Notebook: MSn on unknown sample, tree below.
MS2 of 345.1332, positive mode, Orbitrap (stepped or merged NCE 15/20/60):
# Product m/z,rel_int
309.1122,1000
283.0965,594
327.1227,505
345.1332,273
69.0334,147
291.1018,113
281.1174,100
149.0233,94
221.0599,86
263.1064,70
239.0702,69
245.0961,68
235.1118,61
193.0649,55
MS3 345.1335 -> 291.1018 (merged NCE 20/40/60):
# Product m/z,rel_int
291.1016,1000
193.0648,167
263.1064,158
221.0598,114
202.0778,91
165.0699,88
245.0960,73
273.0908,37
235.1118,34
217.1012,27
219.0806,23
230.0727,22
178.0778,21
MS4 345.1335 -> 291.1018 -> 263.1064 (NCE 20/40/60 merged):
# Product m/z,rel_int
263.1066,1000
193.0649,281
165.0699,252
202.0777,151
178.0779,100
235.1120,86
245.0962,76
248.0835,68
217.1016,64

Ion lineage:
C19H21O6+ -(H6O3)-> C19H15O3+ -(CO)-> C18H15O2+
Question: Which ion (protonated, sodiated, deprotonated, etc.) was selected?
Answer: [M+H]+
Question: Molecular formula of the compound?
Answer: C19H20O6
Question: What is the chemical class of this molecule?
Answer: Benzenoids / Tetralins
Question: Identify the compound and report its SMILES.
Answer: CC1CC(=O)C2=C(C1)CC(O)C1(O)C2C(=O)c2cccc(O)c2C1O
Question: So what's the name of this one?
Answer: Elmycin A
Question: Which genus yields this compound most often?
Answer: Streptomyces
